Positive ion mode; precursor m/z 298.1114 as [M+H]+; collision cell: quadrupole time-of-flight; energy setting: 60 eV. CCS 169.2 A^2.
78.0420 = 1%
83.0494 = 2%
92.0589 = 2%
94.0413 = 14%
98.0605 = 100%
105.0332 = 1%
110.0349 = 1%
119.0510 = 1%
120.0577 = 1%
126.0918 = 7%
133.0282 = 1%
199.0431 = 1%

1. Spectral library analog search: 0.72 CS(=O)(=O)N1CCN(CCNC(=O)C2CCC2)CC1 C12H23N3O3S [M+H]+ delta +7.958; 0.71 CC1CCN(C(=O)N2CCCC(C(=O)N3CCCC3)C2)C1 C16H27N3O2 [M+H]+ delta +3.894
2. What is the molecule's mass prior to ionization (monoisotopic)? 297.1035
3. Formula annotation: C14H19NO4S
4. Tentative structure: S(C)(=O)(=O)c1ccc(OCCNC(=O)C2CCC2)cc1
